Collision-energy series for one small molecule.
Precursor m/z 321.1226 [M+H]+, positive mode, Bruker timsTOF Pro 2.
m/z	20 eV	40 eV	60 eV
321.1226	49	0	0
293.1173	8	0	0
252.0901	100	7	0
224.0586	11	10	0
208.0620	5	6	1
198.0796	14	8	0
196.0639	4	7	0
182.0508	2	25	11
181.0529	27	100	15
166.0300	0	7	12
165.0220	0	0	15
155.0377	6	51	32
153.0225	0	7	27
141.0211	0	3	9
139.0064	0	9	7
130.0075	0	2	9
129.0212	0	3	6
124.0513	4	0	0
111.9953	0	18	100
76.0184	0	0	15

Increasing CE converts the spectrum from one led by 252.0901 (C12H15ClN3O+) to one led by 111.9953 (C5H3ClN+).
FRAGMENTS: 252.0901 C12H15ClN3O+, 224.0586 C10H11ClN3O+, 198.0796 C9H13ClN3+, 181.0529 C9H10ClN2+, 155.0377 C7H8ClN2+, 153.0225 C7H6ClN2+, 111.9953 C5H3ClN+, 76.0184 C5H2N+
FORMULA: C14H17ClN6O
SMILES: O=C(CCn1ccnn1)N1CCN(c2ccc(Cl)cn2)CC1
